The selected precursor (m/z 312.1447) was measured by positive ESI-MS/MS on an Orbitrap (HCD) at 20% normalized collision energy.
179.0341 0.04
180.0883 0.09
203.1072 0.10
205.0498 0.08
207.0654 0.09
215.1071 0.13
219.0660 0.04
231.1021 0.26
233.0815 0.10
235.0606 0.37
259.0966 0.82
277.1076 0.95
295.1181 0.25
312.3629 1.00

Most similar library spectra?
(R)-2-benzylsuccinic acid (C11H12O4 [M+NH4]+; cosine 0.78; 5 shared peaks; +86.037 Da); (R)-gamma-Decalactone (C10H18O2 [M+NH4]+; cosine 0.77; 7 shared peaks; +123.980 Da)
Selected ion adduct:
[M+NH4]+
Monoisotopic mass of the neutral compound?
294.1103
What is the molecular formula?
C15H18O6
Proposed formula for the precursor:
C15H22NO6+
Interpreted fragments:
295.1181 C15H19O6+; 277.1076 C15H17O5+; 259.0966 C15H15O4+; 235.0606 C12H11O5+; 233.0815 C13H13O4+; 231.1021 C14H15O3+; 215.1071 C14H15O2+; 203.1072 C13H15O2+
What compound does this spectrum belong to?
3-(2,4-dihydroxypentyl)-8-hydroxy-6-methoxyisochromen-1-one
Elucidated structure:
COc1cc(O)c2c(=O)oc(CC(O)CC(C)O)cc2c1
